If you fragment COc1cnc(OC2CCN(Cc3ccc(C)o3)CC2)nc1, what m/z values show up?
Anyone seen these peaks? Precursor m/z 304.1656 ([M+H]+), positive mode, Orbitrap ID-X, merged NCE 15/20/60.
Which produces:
mz:43.0177 int:24 | mz:56.0492 int:23 | mz:67.0538 int:24 | mz:84.0805 int:168 | mz:95.0488 int:999 | mz:127.0499 int:66 | mz:178.1226 int:158 | mz:210.1238 int:165 | mz:221.0922 int:84 | mz:304.1658 int:82
